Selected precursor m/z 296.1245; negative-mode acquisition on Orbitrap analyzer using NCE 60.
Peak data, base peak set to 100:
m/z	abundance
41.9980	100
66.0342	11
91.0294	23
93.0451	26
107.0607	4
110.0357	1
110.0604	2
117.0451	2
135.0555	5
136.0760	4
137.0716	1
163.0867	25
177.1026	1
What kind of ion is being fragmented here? [M-H]-. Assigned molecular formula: C13H19N3O5. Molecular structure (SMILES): c1(NC(=O)C(C)C)ccn(C2CC(O)C(CO)O2)c(=O)n1.
